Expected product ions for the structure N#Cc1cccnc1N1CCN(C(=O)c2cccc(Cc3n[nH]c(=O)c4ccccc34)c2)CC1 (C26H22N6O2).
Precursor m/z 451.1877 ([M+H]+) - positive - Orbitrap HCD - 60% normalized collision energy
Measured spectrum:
235.0865	999
263.0813	606
234.0788	209
190.0650	189
207.0916	153
206.0838	101
208.0757	89
217.0760	77
192.0806	77
180.0808	73
165.0698	71
166.0651	48
221.0708	47
177.0699	46
130.0286	45
191.0728	41
